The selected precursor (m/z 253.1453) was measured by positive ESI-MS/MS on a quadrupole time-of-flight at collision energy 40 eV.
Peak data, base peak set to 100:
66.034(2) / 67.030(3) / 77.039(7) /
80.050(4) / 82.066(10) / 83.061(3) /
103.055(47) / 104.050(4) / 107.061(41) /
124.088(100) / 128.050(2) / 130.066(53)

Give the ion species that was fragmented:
[M+H]+
What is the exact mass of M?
252.1375
Give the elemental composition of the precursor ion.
C15H17N4+
For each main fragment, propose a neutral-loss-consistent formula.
130.066 C9H8N+; 124.088 C6H10N3+; 107.061 C6H7N2+; 103.055 C8H7+; 77.039 C6H5+
Interpret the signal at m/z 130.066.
C9H8N+
Provide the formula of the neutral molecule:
C15H16N4
Tentative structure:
C(C)(Nc1nc(C)cc(C)n1)c1ccc(C#N)cc1
